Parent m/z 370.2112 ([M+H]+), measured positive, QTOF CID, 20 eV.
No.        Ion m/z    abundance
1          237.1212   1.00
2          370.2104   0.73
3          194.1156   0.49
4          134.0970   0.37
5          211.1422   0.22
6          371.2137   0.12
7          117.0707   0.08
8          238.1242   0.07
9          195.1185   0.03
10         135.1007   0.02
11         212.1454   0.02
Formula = C19H26F3N3O
Fragments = 237.1212 C10H16F3N2O+; 211.1422 C9H18F3N2+; 194.1156 C9H15F3N+
Smiles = O=C(NCCC1CCN(CC(F)(F)F)CC1)NC1Cc2ccccc2C1
